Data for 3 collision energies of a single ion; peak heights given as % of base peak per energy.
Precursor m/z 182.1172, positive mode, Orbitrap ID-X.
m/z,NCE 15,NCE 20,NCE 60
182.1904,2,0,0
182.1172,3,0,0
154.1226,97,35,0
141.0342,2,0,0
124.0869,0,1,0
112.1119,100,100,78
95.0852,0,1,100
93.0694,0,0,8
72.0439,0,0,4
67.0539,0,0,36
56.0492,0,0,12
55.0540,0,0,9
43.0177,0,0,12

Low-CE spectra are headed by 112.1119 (C7H14N+); high-CE spectra are headed by 95.0852 (C7H11+).
- which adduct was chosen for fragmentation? [M+H-H2O]+
- Base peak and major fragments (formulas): 154.1226 C9H16NO+; 112.1119 C7H14N+; 95.0852 C7H11+; 67.0539 C5H7+; 56.0492 C3H6N+; 43.0177 C2H3O+
- Determine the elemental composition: C10H17NO3
- Chemical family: Organic acids and derivatives > Carboxylic acids and derivatives
- What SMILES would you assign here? CC(=O)NC1(C(=O)O)CCC(C)CC1
- What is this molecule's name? 1-acetamido-4-methylcyclohexane-1-carboxylic acid
